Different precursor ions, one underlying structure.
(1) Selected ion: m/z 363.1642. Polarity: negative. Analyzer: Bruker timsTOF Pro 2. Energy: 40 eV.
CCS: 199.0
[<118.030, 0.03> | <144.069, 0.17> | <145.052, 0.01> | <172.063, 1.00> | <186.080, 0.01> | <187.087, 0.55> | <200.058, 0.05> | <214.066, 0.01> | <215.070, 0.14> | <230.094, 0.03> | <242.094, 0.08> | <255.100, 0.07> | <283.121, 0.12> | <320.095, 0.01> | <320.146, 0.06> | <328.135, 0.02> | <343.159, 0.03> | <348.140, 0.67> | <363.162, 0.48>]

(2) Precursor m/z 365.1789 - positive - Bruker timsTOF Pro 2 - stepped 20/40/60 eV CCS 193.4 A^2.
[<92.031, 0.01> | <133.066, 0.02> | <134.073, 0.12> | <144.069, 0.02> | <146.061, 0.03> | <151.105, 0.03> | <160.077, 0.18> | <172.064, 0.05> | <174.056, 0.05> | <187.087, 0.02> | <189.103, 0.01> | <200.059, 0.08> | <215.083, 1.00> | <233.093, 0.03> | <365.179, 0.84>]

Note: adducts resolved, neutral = 364.1715 from 363.1642 as [M-H]-, 364.1716 from 365.1789 as [M+H]+.
- Empirical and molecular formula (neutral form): C18H22F2N4O2
- Assign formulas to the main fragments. from the [M+H]+ precursor, 215.083 C12H11N2O2+; 151.105 C6H13F2N2+
- Annotated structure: COc1cccc(-c2nc(C(=O)NC3CCN(CC(F)F)C3)c(C)[nH]2)c1
